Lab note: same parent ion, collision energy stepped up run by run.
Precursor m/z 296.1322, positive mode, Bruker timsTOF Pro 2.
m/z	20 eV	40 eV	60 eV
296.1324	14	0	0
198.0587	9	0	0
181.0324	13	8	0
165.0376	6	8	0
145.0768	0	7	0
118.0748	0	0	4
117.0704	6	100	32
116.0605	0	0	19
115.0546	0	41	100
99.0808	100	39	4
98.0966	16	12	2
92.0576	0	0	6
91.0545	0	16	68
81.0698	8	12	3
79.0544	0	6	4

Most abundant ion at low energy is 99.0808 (C6H11O+); at high energy it is 115.0546 (C9H7+).
1. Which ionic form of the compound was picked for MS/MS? [M+H]+
2. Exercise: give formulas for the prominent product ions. 181.0324 C9H9O2S+; 117.0704 C9H9+; 115.0546 C9H7+; 99.0808 C6H11O+; 98.0966 C6H12N+; 91.0545 C7H7+; 81.0698 C6H9+
3. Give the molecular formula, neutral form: C15H21NO3S
4. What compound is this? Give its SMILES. CC(NS(=O)(=O)c1ccc2c(c1)CCC2)C1CCCO1
5. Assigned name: N-[1-(oxolan-2-yl)ethyl]-2,3-dihydro-1H-indene-5-sulfonamide
